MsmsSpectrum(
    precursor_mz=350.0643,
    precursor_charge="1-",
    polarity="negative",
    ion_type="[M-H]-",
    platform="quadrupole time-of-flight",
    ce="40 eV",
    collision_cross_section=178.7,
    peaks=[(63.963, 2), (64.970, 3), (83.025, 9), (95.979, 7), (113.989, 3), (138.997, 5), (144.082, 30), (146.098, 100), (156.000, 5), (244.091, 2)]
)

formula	C15H17N3O3S2
groups	amide; aniline nitrogen; sulfonamide; benzene ring; thiazole
name	N-{5-[(5,6-dimethyl-2,3-dihydro-1H-indol-1-yl)sulfonyl]-1,3-thiazol-2-yl}acetamide
smiles	c12cc(C)c(C)cc1N(S(=O)(=O)c1cnc(NC(C)=O)s1)CC2
